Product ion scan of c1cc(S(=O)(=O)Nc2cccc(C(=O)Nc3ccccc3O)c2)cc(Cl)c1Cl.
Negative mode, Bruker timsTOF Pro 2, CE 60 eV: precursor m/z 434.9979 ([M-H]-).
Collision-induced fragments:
{"masses": [118.031, 124.981, 134.025, 144.962, 160.956, 182.060, 183.069, 189.044, 207.056, 208.062, 208.923, 209.072, 225.022, 225.065, 227.084, 233.988, 281.072, 298.958, 351.010, 353.026], "heights": [9, 4, 32, 29, 4, 3, 4, 3, 8, 5, 36, 100, 13, 2, 3, 5, 8, 27, 3, 2]}
CCS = 196.9
